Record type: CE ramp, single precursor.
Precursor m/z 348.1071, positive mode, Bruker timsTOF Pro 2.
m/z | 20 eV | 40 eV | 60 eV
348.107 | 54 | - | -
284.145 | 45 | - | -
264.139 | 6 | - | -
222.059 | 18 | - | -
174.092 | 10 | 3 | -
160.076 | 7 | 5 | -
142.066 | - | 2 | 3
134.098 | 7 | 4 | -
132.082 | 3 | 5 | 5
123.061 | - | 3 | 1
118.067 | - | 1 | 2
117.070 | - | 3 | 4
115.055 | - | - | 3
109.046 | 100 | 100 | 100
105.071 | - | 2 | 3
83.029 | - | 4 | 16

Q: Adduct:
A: [M+H]+
Q: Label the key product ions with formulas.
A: 222.059 C11H12NO2S+; 109.046 C7H6F+
Q: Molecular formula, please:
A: C18H18FNO3S
Q: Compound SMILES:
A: O=C(CS(=O)(=O)Cc1ccccc1F)N1CCc2ccccc2C1
